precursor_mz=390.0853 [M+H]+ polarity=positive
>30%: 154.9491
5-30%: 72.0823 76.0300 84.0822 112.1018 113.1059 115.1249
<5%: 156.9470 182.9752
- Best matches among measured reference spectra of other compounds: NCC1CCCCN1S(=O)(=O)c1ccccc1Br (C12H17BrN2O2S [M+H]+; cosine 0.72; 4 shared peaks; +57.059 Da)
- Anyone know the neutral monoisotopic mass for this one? 389.0773
- What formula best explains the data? C15H24BrN3O2S
- SMILES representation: CCN1CCN(C(C)CNS(=O)(=O)c2ccc(Br)cc2)CC1
- Instrument: Bruker timsTOF Pro 2
- Energy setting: 60 eV
- CCS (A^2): 179.7
